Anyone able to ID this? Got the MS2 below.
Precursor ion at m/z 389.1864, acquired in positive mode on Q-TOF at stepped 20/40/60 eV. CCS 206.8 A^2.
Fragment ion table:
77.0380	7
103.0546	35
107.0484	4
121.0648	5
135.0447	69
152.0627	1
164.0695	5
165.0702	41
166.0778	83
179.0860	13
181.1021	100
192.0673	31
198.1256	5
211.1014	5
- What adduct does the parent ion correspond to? [M+H]+
- Which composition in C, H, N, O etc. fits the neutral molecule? C24H24N2O3
- Deduced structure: COc1cccc(C(=O)NCC(=O)NC(Cc2ccccc2)c2ccccc2)c1
